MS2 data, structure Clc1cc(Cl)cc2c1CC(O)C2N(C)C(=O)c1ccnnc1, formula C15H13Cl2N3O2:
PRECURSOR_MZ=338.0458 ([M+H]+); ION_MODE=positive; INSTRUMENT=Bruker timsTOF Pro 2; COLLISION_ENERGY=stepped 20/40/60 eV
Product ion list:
338.0463 (100, C15H14Cl2N3O2+), 81.0450 (66, C4H5N2+), 109.0399 (57, C5H5N2O+), 138.0667 (37, C6H8N3O+), 230.0139 (23, C10H10Cl2NO+), 170.9769 (12, C8H5Cl2+), 82.0290 (11, C4H4NO+), 166.0185 (10), 131.0493 (10, C9H7O+), 83.0605 (6), 198.9718 (5, C9H5Cl2O+), 80.0372 (5, C4H4N2+), 107.0241 (5, C5H3N2O+), 182.9769 (4, C9H5Cl2+), 212.0033 (4, C10H8Cl2N+), 136.0074 (3, C8H5Cl+)
